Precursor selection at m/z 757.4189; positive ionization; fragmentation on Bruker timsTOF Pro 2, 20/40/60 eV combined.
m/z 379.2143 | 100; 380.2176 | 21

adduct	[2M+H]+
formula	C22H26N4O2
fragments	379.2143 C22H27N4O2+
